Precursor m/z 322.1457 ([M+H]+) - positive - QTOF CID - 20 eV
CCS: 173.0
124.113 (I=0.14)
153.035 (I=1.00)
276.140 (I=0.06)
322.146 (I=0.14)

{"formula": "C17H20FNO4", "fragments": "276.140 C16H19FNO2+; 153.035 C8H6FO2+; 124.113 C8H14N+", "smiles": "COc1ccc(C(=O)N2C(C(=O)O)CC3CCCCC32)cc1F"}
